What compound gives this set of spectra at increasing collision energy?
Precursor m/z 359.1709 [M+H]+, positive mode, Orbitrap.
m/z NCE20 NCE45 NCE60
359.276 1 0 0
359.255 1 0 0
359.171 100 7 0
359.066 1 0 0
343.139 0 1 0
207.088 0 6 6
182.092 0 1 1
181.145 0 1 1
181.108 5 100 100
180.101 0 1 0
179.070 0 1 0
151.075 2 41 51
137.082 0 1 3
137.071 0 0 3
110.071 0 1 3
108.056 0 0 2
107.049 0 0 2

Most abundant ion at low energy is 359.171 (C18H23N4O4+); at high energy it is 181.108 (C8H13N4O+).
Fragments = 181.108 C8H13N4O+, 151.075 C9H11O2+
Formula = C18H22N4O4
Smiles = COc1ccc(CC(=O)Nc2cc(N3CCOCC3)ncn2)cc1OC
